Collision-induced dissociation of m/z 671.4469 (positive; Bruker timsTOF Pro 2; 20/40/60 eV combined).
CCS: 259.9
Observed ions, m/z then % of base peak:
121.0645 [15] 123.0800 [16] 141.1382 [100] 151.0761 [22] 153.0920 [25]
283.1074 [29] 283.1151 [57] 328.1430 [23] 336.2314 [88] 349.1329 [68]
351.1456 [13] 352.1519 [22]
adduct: [2M+H]+
formula: C18H29N3O3
groups: methoxy, tertiary amine, urea, piperidine, piperazine, furan
smiles: COCCC(NC(=O)N1CCN2CCCCC2C1)c1ccc(C)o1
